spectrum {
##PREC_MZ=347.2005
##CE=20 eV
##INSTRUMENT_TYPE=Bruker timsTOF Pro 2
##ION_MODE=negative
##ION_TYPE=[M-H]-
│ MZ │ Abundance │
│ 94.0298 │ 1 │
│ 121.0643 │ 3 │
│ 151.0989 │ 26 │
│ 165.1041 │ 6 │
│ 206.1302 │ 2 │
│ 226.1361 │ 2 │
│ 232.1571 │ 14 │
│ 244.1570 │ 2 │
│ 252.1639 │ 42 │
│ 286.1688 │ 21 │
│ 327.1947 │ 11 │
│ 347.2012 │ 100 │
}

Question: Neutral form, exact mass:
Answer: 348.2074
Question: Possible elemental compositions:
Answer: C17H25FN6O (+1.1 ppm), C15H30FN4O2P (-3.6 ppm), C20H24N6 (+4.4 ppm); 29 CHNOPSFCl formulas within 10 ppm
Question: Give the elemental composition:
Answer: C17H25FN6O
Question: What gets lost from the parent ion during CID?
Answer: FH (hydrogen fluoride) to 327.1947
Question: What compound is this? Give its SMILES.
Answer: FC1CC(CN(C)Cc2nc(C3CC3)n[nH]2)N(Cc2cc(C)no2)C1
